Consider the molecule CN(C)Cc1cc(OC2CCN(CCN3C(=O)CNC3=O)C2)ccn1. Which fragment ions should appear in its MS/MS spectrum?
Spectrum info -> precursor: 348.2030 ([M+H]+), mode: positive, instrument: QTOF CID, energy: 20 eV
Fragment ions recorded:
above 30% of base peak: m/z 348.204 196.109
5-30%: m/z 153.103 127.051
Collision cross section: 183.4
